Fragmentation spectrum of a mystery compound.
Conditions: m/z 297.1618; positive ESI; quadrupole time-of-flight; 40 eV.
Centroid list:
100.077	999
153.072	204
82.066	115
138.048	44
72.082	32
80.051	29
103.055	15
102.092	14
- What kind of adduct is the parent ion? [M+H]+
- Give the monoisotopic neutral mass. 296.1536
- Which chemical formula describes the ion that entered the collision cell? C15H22FN2O3+
- Write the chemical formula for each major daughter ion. 153.072 C9H10FO+; 138.048 C8H7FO+; 100.077 C5H10NO+; 82.066 C5H8N+; 72.082 C4H10N+
- Determine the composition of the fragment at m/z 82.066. C5H8N+
- Predicted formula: C15H21FN2O3
- rdbe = 6
- Which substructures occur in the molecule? amide; methoxy; secondary amine; benzene ring; morpholine; aryl fluoride
- SMILES: COc1ccc(CCNC(=O)C2NCCOC2C)cc1F
- Proper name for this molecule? (2R,3S)-N-[2-(3-fluoro-4-methoxyphenyl)ethyl]-2-methylmorpholine-3-carboxamide
